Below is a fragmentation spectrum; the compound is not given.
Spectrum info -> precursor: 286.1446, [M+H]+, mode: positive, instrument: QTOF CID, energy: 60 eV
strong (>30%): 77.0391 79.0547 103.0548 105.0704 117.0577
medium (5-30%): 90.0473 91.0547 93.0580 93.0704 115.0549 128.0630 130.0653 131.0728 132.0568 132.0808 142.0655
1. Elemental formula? C17H19NO3
2. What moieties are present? carboxylic acid, amide, benzene ring, piperidine
3. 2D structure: O=C(O)C1CC12CCN(C(=O)C1Cc3ccccc31)CC2
4. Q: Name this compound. 6-{bicyclo[4.2.0]octa-1,3,5-triene-7-carbonyl}-6-azaspiro[2.5]octane-1-carboxylic acid
